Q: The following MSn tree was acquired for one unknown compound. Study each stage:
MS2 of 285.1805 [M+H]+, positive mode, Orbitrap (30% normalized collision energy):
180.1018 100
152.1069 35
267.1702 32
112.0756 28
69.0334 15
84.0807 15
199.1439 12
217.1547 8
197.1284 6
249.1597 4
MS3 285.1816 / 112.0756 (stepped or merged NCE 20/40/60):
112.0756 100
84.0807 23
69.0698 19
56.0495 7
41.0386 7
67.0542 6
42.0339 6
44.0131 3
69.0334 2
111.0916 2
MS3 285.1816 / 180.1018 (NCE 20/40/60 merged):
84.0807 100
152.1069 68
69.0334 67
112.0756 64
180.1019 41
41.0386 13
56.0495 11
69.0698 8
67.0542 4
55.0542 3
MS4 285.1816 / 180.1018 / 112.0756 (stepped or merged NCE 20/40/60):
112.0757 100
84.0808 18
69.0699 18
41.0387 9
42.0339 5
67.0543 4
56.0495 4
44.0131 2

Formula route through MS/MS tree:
C14H25N2O4+, minus C8H15NO3 gives C6H10NO+
C14H25N2O4+, minus C4H11NO2 gives C10H14NO2+, minus C4H4O gives C6H10NO+
- Give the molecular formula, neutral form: C14H24N2O4
- Write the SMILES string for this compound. CC(O)(CO)CNC(=O)C1CCCN(C(=O)C2CC2)C1
